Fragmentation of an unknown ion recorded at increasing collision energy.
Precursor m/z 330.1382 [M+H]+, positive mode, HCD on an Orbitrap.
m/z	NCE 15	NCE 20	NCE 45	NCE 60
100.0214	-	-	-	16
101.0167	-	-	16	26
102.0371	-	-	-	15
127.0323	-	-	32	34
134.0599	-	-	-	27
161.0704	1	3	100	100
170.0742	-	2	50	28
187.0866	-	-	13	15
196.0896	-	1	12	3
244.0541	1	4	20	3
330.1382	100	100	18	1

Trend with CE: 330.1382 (C16H20N5OS+) dominant early, 161.0704 (C9H9N2O+) dominant late.
Q: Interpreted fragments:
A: 196.0896 C9H14N3S+, 187.0866 C11H11N2O+, 170.0742 C7H12N3S+, 161.0704 C9H9N2O+, 127.0323 C5H7N2S+
Q: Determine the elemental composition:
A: C16H19N5OS
Q: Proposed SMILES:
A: CC(C)c1nsc(N2CCN(c3nc4ccccc4o3)CC2)n1
